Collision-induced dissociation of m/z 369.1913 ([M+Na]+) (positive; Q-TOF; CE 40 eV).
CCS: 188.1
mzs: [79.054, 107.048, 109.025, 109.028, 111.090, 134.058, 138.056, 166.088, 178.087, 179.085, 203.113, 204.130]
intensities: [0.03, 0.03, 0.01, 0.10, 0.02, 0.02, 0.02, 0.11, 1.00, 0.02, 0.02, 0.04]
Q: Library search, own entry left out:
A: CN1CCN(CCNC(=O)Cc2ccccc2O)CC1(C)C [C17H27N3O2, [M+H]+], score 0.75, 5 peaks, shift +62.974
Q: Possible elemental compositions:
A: C9H28FN8O3P (+4.3 ppm), C18H26N4O3 (+4.6 ppm), C16H28F2N4S (+5.2 ppm), C13H27ClN8O (+7.1 ppm), C18H29ClF2N2 (+9.7 ppm); 28 CHNOPSFCl formulas within 10 ppm
Q: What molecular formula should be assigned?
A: C18H26N4O3
Q: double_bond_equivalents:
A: 8
Q: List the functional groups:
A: amide, tertiary amine, furan
Q: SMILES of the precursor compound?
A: Cc1ccoc1C(=O)N1CCCN(Cc2noc(C(C)(C)C)n2)CC1
Q: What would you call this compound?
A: 1-[(5-tert-butyl-1,2,4-oxadiazol-3-yl)methyl]-4-(3-methylfuran-2-carbonyl)-1,4-diazepane
